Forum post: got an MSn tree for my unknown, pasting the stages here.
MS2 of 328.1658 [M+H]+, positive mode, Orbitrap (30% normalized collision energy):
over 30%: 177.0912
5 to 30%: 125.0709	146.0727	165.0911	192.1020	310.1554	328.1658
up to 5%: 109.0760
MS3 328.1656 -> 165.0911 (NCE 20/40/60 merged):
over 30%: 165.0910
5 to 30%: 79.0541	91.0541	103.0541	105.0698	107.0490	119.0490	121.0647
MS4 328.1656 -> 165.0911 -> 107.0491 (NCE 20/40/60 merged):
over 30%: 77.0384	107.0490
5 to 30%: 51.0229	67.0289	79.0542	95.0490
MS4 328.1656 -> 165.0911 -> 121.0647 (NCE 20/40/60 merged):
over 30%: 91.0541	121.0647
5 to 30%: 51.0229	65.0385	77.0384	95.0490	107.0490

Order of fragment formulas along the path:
C18H22N3O3+ -(C8H9N3O)-> C10H13O2+ -(C3H6O)-> C7H7O+
C18H22N3O3+ -(C8H9N3O)-> C10H13O2+ -(C2H4O)-> C8H9O+
Q: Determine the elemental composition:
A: C18H21N3O3
Q: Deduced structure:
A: COc1cc2c(cc1OC)CN(C(=O)c1nc(C)cc(C)n1)CC2
